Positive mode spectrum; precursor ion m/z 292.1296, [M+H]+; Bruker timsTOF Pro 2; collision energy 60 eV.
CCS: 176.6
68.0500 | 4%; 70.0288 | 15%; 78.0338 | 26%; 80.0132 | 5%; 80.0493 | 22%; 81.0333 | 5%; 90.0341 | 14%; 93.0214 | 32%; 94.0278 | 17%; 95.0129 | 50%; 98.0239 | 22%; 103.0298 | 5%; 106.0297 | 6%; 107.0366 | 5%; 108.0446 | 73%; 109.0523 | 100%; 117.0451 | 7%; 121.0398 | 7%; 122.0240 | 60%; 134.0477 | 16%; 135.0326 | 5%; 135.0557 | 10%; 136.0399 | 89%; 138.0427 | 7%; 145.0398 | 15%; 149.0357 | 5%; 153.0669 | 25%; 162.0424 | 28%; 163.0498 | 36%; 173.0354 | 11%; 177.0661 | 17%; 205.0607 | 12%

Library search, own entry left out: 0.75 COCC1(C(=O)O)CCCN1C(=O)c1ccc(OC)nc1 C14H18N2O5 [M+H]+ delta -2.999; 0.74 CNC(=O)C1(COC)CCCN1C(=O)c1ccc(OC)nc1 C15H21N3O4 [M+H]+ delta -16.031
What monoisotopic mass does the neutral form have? 291.1219
What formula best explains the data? C14H17N3O4
What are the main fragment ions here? 136.0399 C7H6NO2+; 122.0240 C6H4NO2+; 109.0523 C6H7NO+; 108.0446 C6H6NO+; 95.0129 C5H3O2+
Inferred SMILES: COc1ccc(C(=O)NC2CC(=O)N(C(C)C)C2=O)cn1
Name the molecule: N-[2,5-dioxo-1-(propan-2-yl)pyrrolidin-3-yl]-6-methoxypyridine-3-carboxamide
